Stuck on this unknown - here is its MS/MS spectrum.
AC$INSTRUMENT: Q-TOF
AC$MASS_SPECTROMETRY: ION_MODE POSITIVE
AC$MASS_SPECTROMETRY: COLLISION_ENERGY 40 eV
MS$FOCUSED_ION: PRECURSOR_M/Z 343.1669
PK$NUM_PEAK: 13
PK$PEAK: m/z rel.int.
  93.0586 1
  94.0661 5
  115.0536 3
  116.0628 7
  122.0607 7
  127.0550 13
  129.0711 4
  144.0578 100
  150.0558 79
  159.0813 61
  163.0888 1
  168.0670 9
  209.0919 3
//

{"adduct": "[M+H]+", "neutral_mass": "342.1580", "precursor_ion": "C19H23N2O4+", "fragments": "159.0813 C11H11O+, 150.0558 C8H8NO2+, 144.0578 C10H8O+, 129.0711 C10H9+, 127.0550 C10H7+, 122.0607 C7H8NO+, 116.0628 C9H8+, 94.0661 C6H8N+", "formula": "C19H22N2O4", "rdbe": "10", "groups": "amide; alcohol; methoxy; benzene ring; pyrrolidine", "smiles": "COc1cccc(C2CC(O)CN2C(=O)c2coc(CC3CC3)n2)c1", "name": "1-[2-(cyclopropylmethyl)-1,3-oxazole-4-carbonyl]-5-(3-methoxyphenyl)pyrrolidin-3-ol"}
